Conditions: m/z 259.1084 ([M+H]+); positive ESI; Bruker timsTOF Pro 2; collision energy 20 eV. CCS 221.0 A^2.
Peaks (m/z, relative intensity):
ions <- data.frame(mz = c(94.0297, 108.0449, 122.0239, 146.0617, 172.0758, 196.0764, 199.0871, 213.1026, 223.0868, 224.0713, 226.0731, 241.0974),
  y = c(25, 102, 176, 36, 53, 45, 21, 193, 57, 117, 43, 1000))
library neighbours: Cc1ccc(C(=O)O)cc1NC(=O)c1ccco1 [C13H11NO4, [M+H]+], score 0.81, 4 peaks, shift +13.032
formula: C14H14N2O3
groups: amide; alcohol; benzene ring; pyridine
smiles: Cc1ccc(CO)cc1NC(=O)c1cc[nH]c(=O)c1
